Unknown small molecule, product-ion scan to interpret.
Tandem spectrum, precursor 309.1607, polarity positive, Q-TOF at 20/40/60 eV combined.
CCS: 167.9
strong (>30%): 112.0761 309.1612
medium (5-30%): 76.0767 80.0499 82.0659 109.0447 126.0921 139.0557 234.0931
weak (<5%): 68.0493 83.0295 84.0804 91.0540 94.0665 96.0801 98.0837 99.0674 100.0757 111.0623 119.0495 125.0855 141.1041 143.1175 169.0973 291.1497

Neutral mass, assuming [M+H]+: 309.1607 - 1.0073 = 308.1534 Da.
Taking C16H21FN2O3 from the 26 candidates at 10 ppm (-0.6 ppm error, RDBE 7).
Main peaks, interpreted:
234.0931 C13H13FNO2+, loss of C3H9NO
139.0557 C8H8FO+, loss of C8H14N2O2
112.0761 C6H10NO+, loss of C10H12FNO2
109.0447 C7H6F+, loss of C9H16N2O3; fluorobenzyl
82.0659 C5H8N+, loss of C11H14FNO3
80.0499 C5H6N+, loss of C11H16FNO3
76.0767 C3H10NO+, loss of C13H12FNO2
Fragment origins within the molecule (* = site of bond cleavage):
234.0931 *C1CN(C(=O)COc2cc(C)ccc2F)CC1*
139.0557 *COc1cc(C)ccc1F
109.0447 *c1cc(C)ccc1F
76.0767 *OCCN(*)C
Answer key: 1-[(4aS,7aR)-4-methyl-octahydropyrrolo[3,4-b][1,4]oxazin-6-yl]-2-(2-fluoro-5-methylphenoxy)ethan-1-one (C16H21FN2O3); SMILES Cc1ccc(F)c(OCC(=O)N2CC3OCCN(C)C3C2)c1
